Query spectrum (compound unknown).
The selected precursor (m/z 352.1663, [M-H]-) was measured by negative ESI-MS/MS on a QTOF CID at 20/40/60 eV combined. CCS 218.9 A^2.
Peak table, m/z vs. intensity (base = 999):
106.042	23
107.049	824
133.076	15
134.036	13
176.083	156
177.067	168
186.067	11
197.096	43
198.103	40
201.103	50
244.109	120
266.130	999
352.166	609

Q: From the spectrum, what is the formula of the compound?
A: C20H23N3O3
Q: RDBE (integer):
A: 11
Q: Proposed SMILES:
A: CCC(Oc1ccccc1C)C(=O)Nc1ccc(NC(=O)C2CC2)nc1
